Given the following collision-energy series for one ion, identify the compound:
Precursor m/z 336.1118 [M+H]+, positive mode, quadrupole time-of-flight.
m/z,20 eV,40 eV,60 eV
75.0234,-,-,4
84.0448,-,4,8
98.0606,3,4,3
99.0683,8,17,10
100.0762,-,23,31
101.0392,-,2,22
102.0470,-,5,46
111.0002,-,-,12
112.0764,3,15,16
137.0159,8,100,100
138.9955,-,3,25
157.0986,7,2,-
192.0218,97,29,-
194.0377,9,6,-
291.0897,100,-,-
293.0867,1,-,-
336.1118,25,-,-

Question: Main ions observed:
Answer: 291.0897 C15H16ClN2O2+; 192.0218 C10H7ClNO+; 112.0764 C6H10NO+; 111.0002 C6H4Cl+; 100.0762 C5H10NO+; 99.0683 C5H9NO+
Question: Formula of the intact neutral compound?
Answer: C16H18ClN3O3
Question: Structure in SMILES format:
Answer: CC1OCCN(Cc2ncc(-c3cccc(Cl)c3)o2)C1C(N)=O
